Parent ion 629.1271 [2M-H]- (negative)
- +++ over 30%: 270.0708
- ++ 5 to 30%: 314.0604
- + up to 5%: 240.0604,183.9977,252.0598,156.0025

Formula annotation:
C14H15ClFNO4
What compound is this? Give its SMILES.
O=C(NC(C(=O)O)c1ccc(Cl)c(F)c1)C1CCOCC1
Instrument:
Bruker timsTOF Pro 2
Collision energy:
stepped 20/40/60 eV
CCS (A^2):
242.5
